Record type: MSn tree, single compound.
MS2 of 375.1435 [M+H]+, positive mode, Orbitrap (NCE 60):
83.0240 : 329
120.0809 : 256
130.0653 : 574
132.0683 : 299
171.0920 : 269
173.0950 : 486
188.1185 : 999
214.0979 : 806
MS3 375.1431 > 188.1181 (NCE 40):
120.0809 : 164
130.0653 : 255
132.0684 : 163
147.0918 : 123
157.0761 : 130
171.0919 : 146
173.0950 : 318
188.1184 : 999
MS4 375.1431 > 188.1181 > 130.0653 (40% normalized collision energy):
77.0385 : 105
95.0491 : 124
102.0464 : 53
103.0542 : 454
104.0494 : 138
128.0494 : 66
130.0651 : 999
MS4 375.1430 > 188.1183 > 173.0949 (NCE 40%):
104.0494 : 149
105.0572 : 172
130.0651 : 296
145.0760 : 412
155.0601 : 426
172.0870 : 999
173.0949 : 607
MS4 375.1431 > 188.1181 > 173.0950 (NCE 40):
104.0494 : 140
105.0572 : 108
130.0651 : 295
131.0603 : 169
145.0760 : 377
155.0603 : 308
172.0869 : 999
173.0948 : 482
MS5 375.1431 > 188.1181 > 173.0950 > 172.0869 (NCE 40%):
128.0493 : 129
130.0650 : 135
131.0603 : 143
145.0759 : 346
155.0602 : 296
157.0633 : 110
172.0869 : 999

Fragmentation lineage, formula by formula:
C19H18F3N4O+ -(C8H4F3NO)-> C11H14N3+ -(C2H6N2)-> C9H8N+
C19H18F3N4O+ -(C8H4F3NO)-> C11H14N3+ -(CH3)-> C10H11N3+ -(H)-> C10H10N3+
formula	C19H17F3N4O
smiles	Cc1nn(C)c(NC(=O)NCc2cc(F)c(F)c(F)c2)c1-c1ccccc1
